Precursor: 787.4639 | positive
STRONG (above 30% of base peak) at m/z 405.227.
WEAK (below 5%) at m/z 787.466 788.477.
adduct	[2M+Na]+
formula	C22H30N4O2
instrument	Bruker timsTOF Pro 2
collision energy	20 eV
ccs	285.6
